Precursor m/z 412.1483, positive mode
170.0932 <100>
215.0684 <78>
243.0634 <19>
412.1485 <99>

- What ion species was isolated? [M+H]+
- Candidate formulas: C17H23ClFN7S (+0.5 ppm), C19H20F3N3O4 (+1.1 ppm), C18H25ClF3NO4 (-3.4 ppm), C18H18FN9S (+4.9 ppm), C19H23ClF5NO (+5.3 ppm); 156 CHNOPSFCl formulas within 10 ppm
- What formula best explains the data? C19H20F3N3O4
- Peak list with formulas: 243.0634 C12H10F3O2+, 215.0684 C11H10F3O+
- Canonical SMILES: O=C1NC(=O)C2(CCCN(C(=O)C3CC(c4ccc(OC(F)(F)F)cc4)C3)C2)N1
- Instrument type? Bruker timsTOF Pro 2
- Collision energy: 20 eV
- Collision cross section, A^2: 196.9
